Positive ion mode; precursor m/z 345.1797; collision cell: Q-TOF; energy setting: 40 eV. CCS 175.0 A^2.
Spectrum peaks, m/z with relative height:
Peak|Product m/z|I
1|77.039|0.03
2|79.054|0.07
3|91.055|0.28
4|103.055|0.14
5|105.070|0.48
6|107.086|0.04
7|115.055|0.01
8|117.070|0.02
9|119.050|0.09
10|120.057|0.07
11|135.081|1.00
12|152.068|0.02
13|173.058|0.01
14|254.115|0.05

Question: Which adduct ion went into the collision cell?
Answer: [M+H]+
Question: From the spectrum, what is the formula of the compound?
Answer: C17H23F3N2O2
Question: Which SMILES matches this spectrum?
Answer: COCc1ccc(CN2CC(NC(C)=O)CCC2C(F)(F)F)cc1
